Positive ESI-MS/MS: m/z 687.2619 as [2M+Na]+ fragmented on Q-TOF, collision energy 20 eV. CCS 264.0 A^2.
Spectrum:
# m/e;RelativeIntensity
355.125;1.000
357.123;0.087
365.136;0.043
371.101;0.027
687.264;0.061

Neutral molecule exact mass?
332.1359
Q: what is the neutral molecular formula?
C18H21FN2OS
What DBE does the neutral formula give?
9
